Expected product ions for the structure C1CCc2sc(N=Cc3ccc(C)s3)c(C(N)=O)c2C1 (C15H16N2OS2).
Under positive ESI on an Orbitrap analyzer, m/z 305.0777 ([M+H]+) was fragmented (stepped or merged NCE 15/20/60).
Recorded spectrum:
111.0261 / 91, 135.0261 / 28 (C8H7S+), 218.0093 / 84 (C11H8NS2+), 228.0478 / 25, 232.0250 / 107 (C12H10NS2+), 246.0042 / 59 (C12H8NOS2+), 254.0634 / 41, 260.0200 / 52 (C13H10NOS2+), 260.0562 / 56 (C14H14NS2+), 288.0510 / 1000 (C15H14NOS2+), 305.0765 / 44 (C15H17N2OS2+)
